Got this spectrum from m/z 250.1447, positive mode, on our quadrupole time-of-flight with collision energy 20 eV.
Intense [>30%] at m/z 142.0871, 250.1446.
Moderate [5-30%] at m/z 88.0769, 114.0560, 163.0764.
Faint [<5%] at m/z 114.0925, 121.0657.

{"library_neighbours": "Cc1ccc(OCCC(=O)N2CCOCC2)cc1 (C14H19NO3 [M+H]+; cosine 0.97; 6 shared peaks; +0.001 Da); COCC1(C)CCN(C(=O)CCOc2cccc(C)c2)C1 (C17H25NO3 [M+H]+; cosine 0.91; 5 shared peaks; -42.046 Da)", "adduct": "[M+H]+", "neutral_mass": "249.1365", "formula": "C14H19NO3", "precursor_ion": "C14H20NO3+", "fragments": "163.0764 C10H11O2+, 142.0871 C7H12NO2+, 121.0657 C8H9O+, 114.0560 C5H8NO2+, 88.0769 C4H10NO+", "neutral_losses": "C4H9NO (morpholine) to 163.0764", "smiles": "Cc1ccccc1OCCC(=O)N1CCOCC1"}
